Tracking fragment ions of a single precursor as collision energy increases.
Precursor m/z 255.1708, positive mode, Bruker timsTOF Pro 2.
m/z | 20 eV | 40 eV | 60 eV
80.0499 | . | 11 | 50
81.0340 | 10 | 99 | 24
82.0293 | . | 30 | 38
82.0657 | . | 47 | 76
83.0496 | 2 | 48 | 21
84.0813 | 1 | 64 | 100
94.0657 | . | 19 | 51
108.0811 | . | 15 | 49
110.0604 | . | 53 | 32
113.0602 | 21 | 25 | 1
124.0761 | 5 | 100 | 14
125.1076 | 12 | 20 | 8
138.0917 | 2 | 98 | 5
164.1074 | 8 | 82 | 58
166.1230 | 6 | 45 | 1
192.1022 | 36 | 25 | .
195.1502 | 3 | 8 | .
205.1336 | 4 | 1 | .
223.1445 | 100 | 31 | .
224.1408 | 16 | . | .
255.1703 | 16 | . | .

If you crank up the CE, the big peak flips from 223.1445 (C12H19N2O2+) to 84.0813 (C5H10N+).
Which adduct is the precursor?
[M+H]+
Annotated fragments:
223.1445 C12H19N2O2+; 192.1022 C11H14NO2+; 166.1230 C10H16NO+; 164.1074 C10H14NO+; 138.0917 C8H12NO+; 125.1076 C7H13N2+; 124.0761 C7H10NO+; 113.0602 C6H9O2+
Give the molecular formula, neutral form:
C13H22N2O3
Proposed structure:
CNC(=O)C1CCCN(C(=O)C2(COC)CC2)C1
